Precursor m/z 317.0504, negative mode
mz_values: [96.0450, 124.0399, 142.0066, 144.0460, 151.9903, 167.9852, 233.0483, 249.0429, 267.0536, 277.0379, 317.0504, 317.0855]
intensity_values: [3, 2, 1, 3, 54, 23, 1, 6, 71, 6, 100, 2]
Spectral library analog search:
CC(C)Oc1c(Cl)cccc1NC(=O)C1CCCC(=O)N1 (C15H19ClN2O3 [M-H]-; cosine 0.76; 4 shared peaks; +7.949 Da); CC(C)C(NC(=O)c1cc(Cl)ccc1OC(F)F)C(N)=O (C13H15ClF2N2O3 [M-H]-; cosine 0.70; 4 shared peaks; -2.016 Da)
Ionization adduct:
[M-H]-
Elemental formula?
C13H13ClF2N2O3
Molecular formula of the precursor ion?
C13H12ClF2N2O3-
Write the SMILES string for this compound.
O=C1CCCC(C(=O)Nc2ccc(Cl)cc2OC(F)F)N1
Instrument:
Orbitrap ID-X
Which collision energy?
NCE 20
